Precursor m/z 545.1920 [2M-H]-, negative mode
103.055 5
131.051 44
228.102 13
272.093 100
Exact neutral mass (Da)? 273.1001. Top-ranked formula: C15H15NO4. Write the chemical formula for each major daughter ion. 272.093 C15H14NO4-; 228.102 C14H14NO2-; 131.051 C9H7O-; 103.055 C8H7-. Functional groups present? carboxylic acid, amide, benzene ring, pyrrolidine, furan. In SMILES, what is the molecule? O=C(c1oc2ccccc2c1C)N1CCC(C(=O)O)C1. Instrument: Bruker timsTOF Pro 2. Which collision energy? 20/40/60 eV combined. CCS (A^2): 224.2.
